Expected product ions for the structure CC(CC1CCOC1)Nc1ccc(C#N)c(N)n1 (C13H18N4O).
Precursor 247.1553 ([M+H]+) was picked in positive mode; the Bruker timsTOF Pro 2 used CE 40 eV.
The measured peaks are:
(67.055, 6) = C5H7+
(91.030, 15) = C5H3N2+
(95.086, 10) = C7H11+
(118.040, 100) = C6H4N3+
(135.067, 84) = C6H7N4+
(147.067, 79) = C7H7N4+
(161.083, 10) = C8H9N4+
Collision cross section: 157.9
